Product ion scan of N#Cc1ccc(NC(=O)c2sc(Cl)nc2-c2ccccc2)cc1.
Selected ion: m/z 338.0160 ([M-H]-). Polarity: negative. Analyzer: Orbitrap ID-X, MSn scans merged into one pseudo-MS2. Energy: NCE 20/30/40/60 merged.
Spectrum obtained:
strong (>30%): 56.980 133.011 193.983 [C9H5ClNS-]
medium (5-30%): 338.015 [C17H9ClN3OS-]
weak (<5%): 101.040
